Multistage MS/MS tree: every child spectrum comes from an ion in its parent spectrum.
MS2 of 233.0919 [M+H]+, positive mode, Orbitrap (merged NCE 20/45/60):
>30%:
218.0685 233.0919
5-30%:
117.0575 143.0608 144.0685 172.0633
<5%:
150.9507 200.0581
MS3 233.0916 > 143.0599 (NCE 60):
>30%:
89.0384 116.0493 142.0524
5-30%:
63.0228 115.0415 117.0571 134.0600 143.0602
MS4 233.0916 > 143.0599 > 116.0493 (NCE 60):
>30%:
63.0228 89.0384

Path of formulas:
C12H13N2O3+ -(C3H6O3)-> C9H7N2+ -(CHN)-> C8H6N+
FORMULA	C12H12N2O3
CLASS	Organic acids and derivatives / Carboxylic acids and derivatives
SMILES	O=C(O)c1ccc2c(c1)NC(=O)C1CCCN21
